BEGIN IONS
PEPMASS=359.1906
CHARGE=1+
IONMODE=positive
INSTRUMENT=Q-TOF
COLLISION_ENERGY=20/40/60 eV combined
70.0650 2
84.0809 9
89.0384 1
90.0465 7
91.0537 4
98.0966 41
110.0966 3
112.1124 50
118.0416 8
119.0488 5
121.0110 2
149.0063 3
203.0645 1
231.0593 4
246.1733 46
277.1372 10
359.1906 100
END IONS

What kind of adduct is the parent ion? [M+H]+. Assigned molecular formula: C19H26N4OS. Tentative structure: c1ccc(C(=O)NCC2CCCN2CC)cc1CSc1nccn1C.
